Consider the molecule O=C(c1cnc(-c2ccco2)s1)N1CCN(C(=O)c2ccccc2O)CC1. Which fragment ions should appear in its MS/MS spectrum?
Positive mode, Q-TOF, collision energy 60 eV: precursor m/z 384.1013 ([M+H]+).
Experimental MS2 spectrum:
strong (>30%): 121.0293 [C7H5O2+] 150.0016 [C7H4NOS+] 152.0173 [C7H6NOS+] 177.9966 [C8H4NO2S+] 264.0805 [C12H14N3O2S+]
medium (5-30%): 110.9903 113.0719 [C5H9N2O+] 124.0225 [C6H6NS+]
CCS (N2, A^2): 185.6
